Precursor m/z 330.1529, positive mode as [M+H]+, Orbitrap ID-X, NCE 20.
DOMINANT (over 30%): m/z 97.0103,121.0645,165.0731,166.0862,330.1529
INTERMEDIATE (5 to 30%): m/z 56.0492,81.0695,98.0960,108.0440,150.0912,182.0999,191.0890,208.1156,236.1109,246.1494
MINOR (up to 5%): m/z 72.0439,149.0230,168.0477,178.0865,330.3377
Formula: C19H23NO2S
Smiles: CC(Oc1ccccc1)C(=O)NCC1(c2ccsc2)CCCC1
